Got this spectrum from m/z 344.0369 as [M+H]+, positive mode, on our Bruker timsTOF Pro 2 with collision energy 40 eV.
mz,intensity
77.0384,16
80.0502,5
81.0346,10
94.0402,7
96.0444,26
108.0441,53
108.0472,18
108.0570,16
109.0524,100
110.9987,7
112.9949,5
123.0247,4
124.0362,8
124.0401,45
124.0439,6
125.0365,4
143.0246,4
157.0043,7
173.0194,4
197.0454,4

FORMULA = C14H14ClNO5S
GROUPS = phenol, methoxy, aniline nitrogen, sulfonamide, benzene ring, aryl chloride
SMILES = COc1cc(S(=O)(=O)Nc2cccc(O)c2)c(OC)cc1Cl
